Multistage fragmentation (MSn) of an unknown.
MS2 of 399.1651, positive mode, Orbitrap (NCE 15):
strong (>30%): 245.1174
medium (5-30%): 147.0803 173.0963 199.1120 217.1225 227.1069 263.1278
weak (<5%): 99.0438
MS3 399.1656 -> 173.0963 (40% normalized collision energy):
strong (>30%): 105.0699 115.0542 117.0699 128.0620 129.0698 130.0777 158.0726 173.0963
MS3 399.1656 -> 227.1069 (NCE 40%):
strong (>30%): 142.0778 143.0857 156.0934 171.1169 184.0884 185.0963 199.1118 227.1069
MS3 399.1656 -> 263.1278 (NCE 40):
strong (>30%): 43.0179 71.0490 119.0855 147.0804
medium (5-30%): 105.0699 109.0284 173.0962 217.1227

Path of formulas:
C19H27O9+ -(C7H14O8)-> C12H13O+
C19H27O9+ -(C4H12O7)-> C15H15O2+
C19H27O9+ -(C4H8O5)-> C15H19O4+
adduct: [M+H]+
formula: C19H26O9
smiles: C=C(COC(=O)C(O)C(O)CO)C12OC1C1(C)C(=CC2=O)C(O)C(O)CC1C
